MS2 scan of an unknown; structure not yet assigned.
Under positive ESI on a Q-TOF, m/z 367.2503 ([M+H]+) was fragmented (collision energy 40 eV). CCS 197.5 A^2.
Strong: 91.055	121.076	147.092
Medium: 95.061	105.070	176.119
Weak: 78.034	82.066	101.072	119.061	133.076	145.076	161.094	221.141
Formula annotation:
C22H30N4O
Write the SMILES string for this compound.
CC(C)CC(NC(=O)CN1CCN(c2ccccn2)CC1)c1ccccc1
